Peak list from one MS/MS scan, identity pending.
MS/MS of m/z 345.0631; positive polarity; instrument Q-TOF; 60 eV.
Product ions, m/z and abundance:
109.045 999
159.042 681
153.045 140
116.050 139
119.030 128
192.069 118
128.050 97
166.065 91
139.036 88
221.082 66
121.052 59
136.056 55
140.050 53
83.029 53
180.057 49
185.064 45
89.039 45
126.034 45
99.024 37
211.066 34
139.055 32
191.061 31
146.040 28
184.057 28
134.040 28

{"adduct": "[M+H]+", "formula": "C13H11F3N4O2S", "smiles": "Cc1n[nH]c(NS(=O)(=O)Cc2ccccc2C(F)(F)F)c1C#N"}
